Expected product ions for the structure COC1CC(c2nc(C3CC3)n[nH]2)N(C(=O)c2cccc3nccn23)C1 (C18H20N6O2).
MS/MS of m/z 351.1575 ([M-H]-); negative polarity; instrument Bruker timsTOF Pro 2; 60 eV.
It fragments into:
m_z = 117.0449 height = 999 label = C7H5N2-
m_z = 142.0424 height = 145 label = C8H4N3-
m_z = 91.0295 height = 94 label = C5H3N2-
m_z = 158.0719 height = 88 label = C9H8N3-
m_z = 158.0778 height = 62
m_z = 146.0725 height = 38 label = C8H8N3-
